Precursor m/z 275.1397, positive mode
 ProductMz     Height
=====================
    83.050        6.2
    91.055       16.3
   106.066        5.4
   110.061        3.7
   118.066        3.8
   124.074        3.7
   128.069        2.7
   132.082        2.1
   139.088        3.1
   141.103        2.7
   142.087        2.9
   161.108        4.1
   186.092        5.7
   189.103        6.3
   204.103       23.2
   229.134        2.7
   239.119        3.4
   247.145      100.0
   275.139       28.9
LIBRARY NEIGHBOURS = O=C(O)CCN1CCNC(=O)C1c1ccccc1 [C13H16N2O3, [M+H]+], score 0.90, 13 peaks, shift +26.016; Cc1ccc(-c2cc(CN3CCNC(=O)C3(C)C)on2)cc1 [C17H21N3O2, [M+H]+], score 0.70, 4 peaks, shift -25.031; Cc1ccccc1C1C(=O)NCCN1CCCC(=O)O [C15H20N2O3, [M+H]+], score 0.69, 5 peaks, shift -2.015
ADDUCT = [M+H]+
CANDIDATE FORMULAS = C10H21F3N2OS (-0.9 ppm), C15H18N2O3 (+2.5 ppm), C13H15FN6 (-6.6 ppm), C8H15FN8O2 (+8.1 ppm), C12H22N2O3S (-9.8 ppm); 19 CHNOPSFCl formulas within 10 ppm
FORMULA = C15H18N2O3
FRAGMENTS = 247.145 C14H19N2O2+, 204.103 C12H14NO2+, 189.103 C11H13N2O+, 91.055 C7H7+, 83.050 C5H7O+
SMILES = O=C1NCCN(CC2(C(=O)O)CC2)C1c1ccccc1
INSTRUMENT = Bruker timsTOF Pro 2
COLLISION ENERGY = stepped 20/40/60 eV
CCS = 162.1
